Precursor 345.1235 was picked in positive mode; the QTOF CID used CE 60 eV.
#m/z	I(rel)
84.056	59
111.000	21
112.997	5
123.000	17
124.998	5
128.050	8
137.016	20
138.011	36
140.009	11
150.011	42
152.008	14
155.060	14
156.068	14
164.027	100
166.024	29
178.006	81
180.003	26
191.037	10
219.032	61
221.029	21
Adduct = [M+H]+
Formula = C16H17ClN6O
Smiles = Cc1[nH]c(-c2cccc(Cl)c2)nc1C(=O)N(C)Cc1ncnn1C
